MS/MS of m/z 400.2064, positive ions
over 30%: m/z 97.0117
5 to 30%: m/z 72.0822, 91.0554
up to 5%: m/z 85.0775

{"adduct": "[M+H]+", "neutral_mass": "399.1980", "formula": "C22H29N3O2S", "fragments": "97.0117 C5H5S+; 91.0554 C7H7+; 72.0822 C4H10N+", "smiles": "CC(C)C(NC(=O)Cc1ccccc1)C(=O)N1CCN(Cc2cccs2)CC1", "instrument": "Bruker timsTOF Pro 2", "collision_energy": "60 eV", "ccs": "193.4"}
